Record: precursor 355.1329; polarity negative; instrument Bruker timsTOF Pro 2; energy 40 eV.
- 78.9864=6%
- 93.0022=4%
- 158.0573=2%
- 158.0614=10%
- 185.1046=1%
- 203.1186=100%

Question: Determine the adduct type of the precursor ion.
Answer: [M+HCOO]-
Question: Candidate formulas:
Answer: C18H18F4 (+0.8 ppm), C15H22N2O3S (-1.3 ppm), C12H20F2N2O5 (+2.2 ppm), C14H27ClO3S (-7.2 ppm), C13H19FN6S (-9.3 ppm); 37 CHNOPSFCl formulas within 10 ppm
Question: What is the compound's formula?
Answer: C15H22N2O3S
Question: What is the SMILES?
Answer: CS(=O)(=O)CCNC(=O)NC(c1ccccc1)C1CCC1
Question: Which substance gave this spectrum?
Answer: 1-[cyclobutyl(phenyl)methyl]-3-(2-methanesulfonylethyl)urea
